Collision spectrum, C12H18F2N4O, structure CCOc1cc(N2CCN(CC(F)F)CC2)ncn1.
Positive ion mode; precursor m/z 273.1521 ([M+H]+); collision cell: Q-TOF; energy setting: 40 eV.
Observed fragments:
strong (>30%): 138.067 [C6H8N3O+] 245.121 [C10H15F2N4O+]
medium (5-30%): 94.029 [C5H4NO+] 97.040 [C4H5N2O+] 108.062 [C4H8F2N+] 110.072 [C5H8N3+] 111.056 [C5H7N2O+] 120.063 [C5H8F2N+] 135.078 164.082 [C8H10N3O+] 200.100 201.085
